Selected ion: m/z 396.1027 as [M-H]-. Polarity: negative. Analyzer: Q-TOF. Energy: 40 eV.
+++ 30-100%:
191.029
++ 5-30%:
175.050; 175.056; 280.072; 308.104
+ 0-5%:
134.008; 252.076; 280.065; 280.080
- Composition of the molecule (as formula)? C20H19N3O4S
- Connectivity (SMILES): CC(Sc1nc2ccccc2c(=O)n1C)C(=O)Nc1ccc2c(c1)OCCO2
- Name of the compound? N-(2,3-dihydro-1,4-benzodioxin-6-yl)-2-[(3-methyl-4-oxo-3,4-dihydroquinazolin-2-yl)sulfanyl]propanamide
